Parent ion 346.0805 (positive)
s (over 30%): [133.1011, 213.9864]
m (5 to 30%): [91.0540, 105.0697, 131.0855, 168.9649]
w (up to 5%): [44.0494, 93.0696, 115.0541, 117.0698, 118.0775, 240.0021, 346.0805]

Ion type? [M+H]+. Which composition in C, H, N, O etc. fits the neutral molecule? C18H20BrNO. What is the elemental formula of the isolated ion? C18H21BrNO+. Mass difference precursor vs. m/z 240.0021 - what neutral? C8H10. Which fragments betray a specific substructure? 91.0540 = benzyl/tropylium. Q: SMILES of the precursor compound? c1cc(Br)ccc1CC(=O)NC(C)c1cc(C)ccc1C. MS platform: Orbitrap ID-X. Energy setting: NCE 15/20/60 merged.
